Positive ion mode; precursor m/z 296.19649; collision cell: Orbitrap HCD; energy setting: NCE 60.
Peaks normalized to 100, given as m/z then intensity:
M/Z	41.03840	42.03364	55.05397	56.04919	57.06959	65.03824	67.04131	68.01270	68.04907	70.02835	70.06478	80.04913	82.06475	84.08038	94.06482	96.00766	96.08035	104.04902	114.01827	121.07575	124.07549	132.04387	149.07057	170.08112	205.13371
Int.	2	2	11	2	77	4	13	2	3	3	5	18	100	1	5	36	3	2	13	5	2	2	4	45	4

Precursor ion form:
[M+H]+
Determine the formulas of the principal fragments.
96.00766 C4H2NO2+, 94.06482 C6H8N+, 82.06475 C5H8N+, 80.04913 C5H6N+, 70.06478 C4H8N+, 67.04131 C4H5N+, 57.06959 C4H9+, 55.05397 C4H7+
Fragment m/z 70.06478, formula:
C4H8N+
Name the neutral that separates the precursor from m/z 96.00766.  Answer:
C11H24N2O
Telltale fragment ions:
70.06478 = pyrrolinium (proline/pyrrolidine immonium), 57.06959 = butyl cation
Formula:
C15H25N3O3
What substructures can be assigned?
amide; primary amine; pyrrolidine
Can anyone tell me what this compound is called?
rac-1-[(3R,4S)-1-(2-tert-butyl-1,3-oxazole-4-carbonyl)-4-ethoxypyrrolidin-3-yl]methanamine
Output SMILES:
CCOC1CN(C(=O)c2coc(C(C)(C)C)n2)CC1CN
